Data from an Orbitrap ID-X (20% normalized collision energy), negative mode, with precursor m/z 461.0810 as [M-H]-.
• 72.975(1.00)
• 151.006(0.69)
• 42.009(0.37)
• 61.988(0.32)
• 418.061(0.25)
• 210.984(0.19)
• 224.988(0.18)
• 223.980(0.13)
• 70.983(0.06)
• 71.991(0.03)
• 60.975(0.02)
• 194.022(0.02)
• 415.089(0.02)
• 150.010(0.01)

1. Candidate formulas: C19H19ClN6O4S (+1.2 ppm), C23H24FO3PS2 (-1.2 ppm), C17H21ClF2N6OS2 (+1.7 ppm), C23H8F2N10 (-4.0 ppm); 210 CHNOPSFCl formulas within 5 ppm
2. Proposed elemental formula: C19H19ClN6O4S
3. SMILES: COc1ccc(C=NNC(=O)CSc2nnnn2-c2ccc(Cl)cc2)c(OC)c1OC
